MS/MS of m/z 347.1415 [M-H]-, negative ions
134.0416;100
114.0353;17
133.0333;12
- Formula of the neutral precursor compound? C18H21FN2O4
- Identify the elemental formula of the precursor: C18H20FN2O4-
- Suggested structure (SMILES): c1cc(F)cc2cc(C(=O)NC3(C(=O)O)CC(OCC)C3(C)C)[nH]c12
- Any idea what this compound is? 3-ethoxy-1-(5-fluoro-1H-indole-2-amido)-2,2-dimethylcyclobutane-1-carboxylic acid
- Instrument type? Bruker timsTOF Pro 2
- Which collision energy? 60 eV
- CCS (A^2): 184.5
